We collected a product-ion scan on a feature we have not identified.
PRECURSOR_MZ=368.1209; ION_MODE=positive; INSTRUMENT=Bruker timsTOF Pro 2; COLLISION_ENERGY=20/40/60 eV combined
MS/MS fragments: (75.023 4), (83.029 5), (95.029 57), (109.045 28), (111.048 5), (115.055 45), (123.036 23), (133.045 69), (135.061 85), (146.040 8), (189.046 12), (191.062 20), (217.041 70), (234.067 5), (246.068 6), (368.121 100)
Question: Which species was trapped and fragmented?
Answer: [M+H]+
Question: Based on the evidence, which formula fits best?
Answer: C20H15F2N3O2
Question: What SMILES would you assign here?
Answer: C1C(NC(=O)c2ccc(=O)n(-c3ccc(F)cc3)n2)C1c1cccc(F)c1
